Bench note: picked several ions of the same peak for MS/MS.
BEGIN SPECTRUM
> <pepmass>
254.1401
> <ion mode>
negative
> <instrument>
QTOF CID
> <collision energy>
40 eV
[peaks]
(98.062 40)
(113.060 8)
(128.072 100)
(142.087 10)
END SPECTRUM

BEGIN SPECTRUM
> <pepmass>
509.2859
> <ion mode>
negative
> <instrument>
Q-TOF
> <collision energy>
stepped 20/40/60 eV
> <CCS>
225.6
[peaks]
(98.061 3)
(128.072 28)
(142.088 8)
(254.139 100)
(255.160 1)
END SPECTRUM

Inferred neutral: 255.1474 from 254.1401 as [M-H]-; 255.1466 from 509.2859 as [2M-H]-
Elemental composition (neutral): C13H21NO4
Product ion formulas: from the [M-H]- precursor, 142.087 C7H12NO2-; 128.072 C6H10NO2-; 113.060 C6H9O2-; 98.062 C5H8NO-
Translate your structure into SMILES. O=C(O)C(CNC(=O)C1CCCOC1)CC1CC1
What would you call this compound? 2-(cyclopropylmethyl)-3-[(oxan-3-yl)formamido]propanoic acid
